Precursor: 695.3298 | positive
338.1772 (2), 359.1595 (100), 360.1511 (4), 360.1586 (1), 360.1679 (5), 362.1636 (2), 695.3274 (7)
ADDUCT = [2M+Na]+
FORMULA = C18H20N6O
FRAGMENTS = 359.1595 C18H20N6NaO+
INSTRUMENT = Bruker timsTOF Pro 2
COLLISION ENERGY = 20/40/60 eV combined
